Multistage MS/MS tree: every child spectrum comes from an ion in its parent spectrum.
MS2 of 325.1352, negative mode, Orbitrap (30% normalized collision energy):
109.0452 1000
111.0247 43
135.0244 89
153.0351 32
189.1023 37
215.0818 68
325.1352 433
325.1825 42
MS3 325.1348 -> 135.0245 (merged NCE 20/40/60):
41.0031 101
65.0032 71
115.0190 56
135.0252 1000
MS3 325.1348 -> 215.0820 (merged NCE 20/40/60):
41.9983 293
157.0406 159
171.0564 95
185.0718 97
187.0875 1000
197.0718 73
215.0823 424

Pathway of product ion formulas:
C19H18FN2O2- -(C7H7F)-> C12H11N2O2-
Adduct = [M-H]-
Formula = C19H19FN2O2
Smiles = Cc1ccc(NC(=O)Cc2ccc(F)cc2)cc1N1CCCC1=O
Name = 2-(4-fluorophenyl)-N-[4-methyl-3-(2-oxopyrrolidin-1-yl)phenyl]acetamide
